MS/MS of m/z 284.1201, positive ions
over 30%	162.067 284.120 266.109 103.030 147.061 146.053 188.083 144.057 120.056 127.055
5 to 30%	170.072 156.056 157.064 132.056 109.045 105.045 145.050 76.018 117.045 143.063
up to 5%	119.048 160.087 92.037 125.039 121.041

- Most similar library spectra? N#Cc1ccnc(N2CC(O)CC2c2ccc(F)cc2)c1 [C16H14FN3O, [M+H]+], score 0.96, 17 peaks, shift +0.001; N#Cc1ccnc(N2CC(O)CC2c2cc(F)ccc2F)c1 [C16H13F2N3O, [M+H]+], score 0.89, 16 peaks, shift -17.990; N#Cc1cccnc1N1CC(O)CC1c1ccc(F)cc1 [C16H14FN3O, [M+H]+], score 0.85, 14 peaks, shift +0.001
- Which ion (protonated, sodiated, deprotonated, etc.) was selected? [M+H]+
- What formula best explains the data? C16H14FN3O
- What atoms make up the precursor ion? C16H15FN3O+
- Annotate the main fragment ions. 266.109 C16H13FN3+; 188.083 C10H10N3O+; 162.067 C8H8N3O+; 147.061 C10H8F+; 146.053 C10H7F+; 109.045 C7H6F+; 105.045 C6H5N2+; 103.030 C6H3N2+
- Is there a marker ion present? 109.045 = fluorobenzyl
- Top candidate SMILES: N#Cc1ccc(N2CC(O)CC2c2ccc(F)cc2)nc1
- MS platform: Bruker timsTOF Pro 2
- Collision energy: 20/40/60 eV combined
- CCS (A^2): 166.8
